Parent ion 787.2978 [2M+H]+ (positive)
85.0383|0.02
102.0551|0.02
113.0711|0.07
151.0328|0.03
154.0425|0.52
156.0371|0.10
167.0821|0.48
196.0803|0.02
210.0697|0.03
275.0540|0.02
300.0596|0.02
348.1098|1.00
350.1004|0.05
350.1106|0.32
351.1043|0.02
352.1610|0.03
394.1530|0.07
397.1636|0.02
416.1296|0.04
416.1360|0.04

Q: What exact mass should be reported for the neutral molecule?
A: 393.1455
Q: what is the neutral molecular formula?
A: C19H24ClN3O4
Q: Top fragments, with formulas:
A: 167.0821 C8H11N2O2+; 154.0425 C8H9ClN+; 113.0711 C5H9N2O+
Q: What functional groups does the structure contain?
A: amide, lactam, carbamate, benzene ring, pyrrolidine, aryl chloride
Q: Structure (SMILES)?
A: CCOC(=O)N1CCC(NC(=O)C2CC(=O)N(C)C2c2cccc(Cl)c2)C1
Q: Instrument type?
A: Bruker timsTOF Pro 2
Q: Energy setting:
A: 60 eV
Q: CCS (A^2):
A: 274.8
